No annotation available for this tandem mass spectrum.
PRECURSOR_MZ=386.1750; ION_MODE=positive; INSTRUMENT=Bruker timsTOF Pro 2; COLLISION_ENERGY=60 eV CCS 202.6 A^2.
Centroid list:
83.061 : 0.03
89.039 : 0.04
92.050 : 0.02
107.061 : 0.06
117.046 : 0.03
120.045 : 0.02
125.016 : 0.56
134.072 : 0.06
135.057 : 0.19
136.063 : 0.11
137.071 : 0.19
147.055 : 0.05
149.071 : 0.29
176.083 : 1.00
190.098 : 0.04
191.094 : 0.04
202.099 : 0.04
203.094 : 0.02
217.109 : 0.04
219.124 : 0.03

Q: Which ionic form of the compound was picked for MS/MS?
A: [M+H]+
Q: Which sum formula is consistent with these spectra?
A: C20H24ClN5O
Q: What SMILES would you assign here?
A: Cc1oc2nc(CN3CCN(Cc4ccc(Cl)cc4)CC3)nc(N)c2c1C
